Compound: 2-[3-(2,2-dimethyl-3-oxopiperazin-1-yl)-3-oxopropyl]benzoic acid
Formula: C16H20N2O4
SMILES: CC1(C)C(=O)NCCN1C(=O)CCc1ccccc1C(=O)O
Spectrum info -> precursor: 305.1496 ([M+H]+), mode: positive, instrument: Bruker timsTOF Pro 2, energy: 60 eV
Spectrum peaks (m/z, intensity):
mz=77.0392; I=23; annotation=C6H5+
mz=84.0810; I=5; annotation=C5H10N+
mz=91.0549; I=4; annotation=C7H7+
mz=103.0548; I=100; annotation=C8H7+
mz=112.0765; I=16; annotation=C6H10NO+
mz=115.0555; I=7; annotation=C9H7+
mz=130.0664; I=11; annotation=C9H8N+
mz=131.0497; I=62; annotation=C9H7O+
mz=133.0660; I=4; annotation=C9H9O+
mz=135.0445; I=4; annotation=C8H7O2+
mz=156.0692; I=3
mz=158.0600; I=5; annotation=C10H8NO+
mz=159.0439; I=4; annotation=C10H7O2+
mz=202.0874; I=3; annotation=C12H12NO2+
